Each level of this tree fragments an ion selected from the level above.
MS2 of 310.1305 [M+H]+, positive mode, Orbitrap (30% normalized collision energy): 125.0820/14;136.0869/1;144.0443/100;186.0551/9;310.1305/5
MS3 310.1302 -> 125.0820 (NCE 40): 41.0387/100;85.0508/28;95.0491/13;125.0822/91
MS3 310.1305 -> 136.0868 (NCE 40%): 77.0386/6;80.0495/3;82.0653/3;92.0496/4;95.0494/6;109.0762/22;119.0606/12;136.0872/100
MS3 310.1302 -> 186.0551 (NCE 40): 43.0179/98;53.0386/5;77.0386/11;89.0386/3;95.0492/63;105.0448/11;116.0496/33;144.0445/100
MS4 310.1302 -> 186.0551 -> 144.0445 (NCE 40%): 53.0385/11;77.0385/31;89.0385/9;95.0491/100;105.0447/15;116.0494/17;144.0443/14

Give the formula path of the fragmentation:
C16H16N5O2+ -(C11H7NO2)-> C5H9N4+
C16H16N5O2+ -(C5H8N4)-> C11H8NO2+ -(C2H2O)-> C9H6NO+
FORMULA: C16H15N5O2
SMILES: Cc1onc(-c2ccccc2)c1C(=O)Nc1nncn1C1CC1
